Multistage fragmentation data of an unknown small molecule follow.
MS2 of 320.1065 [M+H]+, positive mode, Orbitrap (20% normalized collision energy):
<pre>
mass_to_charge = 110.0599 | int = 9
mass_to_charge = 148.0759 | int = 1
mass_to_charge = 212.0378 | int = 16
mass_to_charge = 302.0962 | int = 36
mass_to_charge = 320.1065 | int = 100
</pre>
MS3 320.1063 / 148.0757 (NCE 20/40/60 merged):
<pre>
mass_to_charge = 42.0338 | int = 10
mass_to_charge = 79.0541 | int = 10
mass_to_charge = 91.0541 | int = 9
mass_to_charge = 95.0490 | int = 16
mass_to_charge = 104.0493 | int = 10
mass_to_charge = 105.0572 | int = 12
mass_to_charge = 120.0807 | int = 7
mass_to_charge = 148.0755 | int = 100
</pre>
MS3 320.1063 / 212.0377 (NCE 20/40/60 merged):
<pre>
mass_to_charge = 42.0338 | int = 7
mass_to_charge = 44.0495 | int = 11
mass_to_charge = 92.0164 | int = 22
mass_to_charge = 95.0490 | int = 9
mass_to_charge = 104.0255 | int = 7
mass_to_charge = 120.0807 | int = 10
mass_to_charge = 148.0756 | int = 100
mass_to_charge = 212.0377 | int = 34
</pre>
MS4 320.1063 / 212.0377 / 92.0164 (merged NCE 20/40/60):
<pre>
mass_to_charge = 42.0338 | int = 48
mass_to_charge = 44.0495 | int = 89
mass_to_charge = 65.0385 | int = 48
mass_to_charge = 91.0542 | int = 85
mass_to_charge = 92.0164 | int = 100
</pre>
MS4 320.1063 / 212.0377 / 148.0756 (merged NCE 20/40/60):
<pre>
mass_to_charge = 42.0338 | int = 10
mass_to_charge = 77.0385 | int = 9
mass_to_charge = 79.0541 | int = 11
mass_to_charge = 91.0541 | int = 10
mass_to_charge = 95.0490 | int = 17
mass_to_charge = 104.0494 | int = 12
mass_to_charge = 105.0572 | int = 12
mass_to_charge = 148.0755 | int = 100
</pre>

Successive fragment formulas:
C15H18N3O3S+, minus C6H8N2 gives C9H10NO3S+, minus C7H4O2 gives C2H6NOS+
FORMULA	C15H17N3O3S
SMILES	CN(C)S(=O)(=O)c1ccc(C(=O)NCc2ccccn2)cc1
